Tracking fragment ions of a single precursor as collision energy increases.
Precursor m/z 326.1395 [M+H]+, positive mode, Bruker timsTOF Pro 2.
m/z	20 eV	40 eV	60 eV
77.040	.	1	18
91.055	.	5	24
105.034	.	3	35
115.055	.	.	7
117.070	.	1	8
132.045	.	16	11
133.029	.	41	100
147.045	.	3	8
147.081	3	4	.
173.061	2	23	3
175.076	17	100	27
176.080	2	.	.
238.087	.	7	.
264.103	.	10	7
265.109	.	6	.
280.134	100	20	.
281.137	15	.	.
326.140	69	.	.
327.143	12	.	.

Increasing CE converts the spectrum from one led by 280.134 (C18H18NO2+) to one led by 133.029 (C8H5O2+).
Which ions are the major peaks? 280.134 C18H18NO2+, 264.103 C17H14NO2+, 175.076 C11H11O2+, 173.061 C11H9O2+, 133.029 C8H5O2+, 132.045 C8H6NO+, 105.034 C7H5O+, 91.055 C7H7+
Which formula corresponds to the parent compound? C19H19NO4
Can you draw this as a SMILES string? CC1(C)COc2c(C(=O)Nc3cccc(CC(=O)O)c3)cccc21
